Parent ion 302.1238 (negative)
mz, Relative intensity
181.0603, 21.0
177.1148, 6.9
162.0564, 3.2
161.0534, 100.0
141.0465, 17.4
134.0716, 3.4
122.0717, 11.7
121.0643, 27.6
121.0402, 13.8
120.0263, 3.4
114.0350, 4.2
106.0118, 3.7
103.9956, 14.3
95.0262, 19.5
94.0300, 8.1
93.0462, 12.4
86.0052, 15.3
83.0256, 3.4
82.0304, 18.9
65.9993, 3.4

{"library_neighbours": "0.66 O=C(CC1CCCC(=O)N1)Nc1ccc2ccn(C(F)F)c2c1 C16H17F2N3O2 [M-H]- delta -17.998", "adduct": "[M-H]-", "candidate_formulas": "C12H16F3N5O (+1.3 ppm), C12H24F3NS2 (+2.8 ppm), C10H21N7S2 (+3.6 ppm), C7H19F2N7O2S (+7.2 ppm); 30 CHNOPSFCl formulas within 10 ppm", "formula": "C12H16F3N5O", "name": "2-{3-cyclopropyl-5H,6H,7H,8H-[1,2,4]triazolo[4,3-a]pyrazin-7-yl}-N-(2,2,2-trifluoroethyl)acetamide", "smiles": "O=C(CN1CCn2c(nnc2C2CC2)C1)NCC(F)(F)F", "instrument": "Bruker timsTOF Pro 2", "collision_energy": "40 eV", "ccs": "170.3"}
